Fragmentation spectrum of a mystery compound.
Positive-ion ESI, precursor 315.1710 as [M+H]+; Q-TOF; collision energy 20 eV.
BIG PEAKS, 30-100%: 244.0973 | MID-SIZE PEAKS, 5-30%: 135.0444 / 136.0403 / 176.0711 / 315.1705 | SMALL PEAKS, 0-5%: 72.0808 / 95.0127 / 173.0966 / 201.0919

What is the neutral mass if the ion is [M+H]+? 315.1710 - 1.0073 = 314.1637 Da.
Exam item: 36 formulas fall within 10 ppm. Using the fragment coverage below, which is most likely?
C18H22N2O3 +2.2 ppm, 100%
C13H23ClN6O +4.9 ppm, 98%
C12H23N6O2P +5.5 ppm, 100%
C11H19FN8O2 +7.1 ppm, 100%
Tied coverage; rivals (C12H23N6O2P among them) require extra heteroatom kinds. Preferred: C18H22N2O3, +2.2 ppm, RDBE 9.
Annotated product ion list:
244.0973 C14H14NO3+, loss of pyrrolidine (C4H9N)
176.0711 C10H10NO2+, loss of C8H13NO
136.0403 C7H6NO2+, loss of C11H17NO
95.0127 C5H3O2+, loss of C13H20N2O
Here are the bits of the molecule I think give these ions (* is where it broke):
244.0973 *C(CNC(=O)c1ccco1)c1ccccc1OC
176.0711 *C(=O)NCC(*)c1ccccc1OC
136.0403 *C(*)CNC(=O)c1ccco1
95.0127 *C(=O)c1ccco1
Output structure COc1ccccc1C(CNC(=O)c1ccco1)N1CCCC1, formula C18H22N2O3.
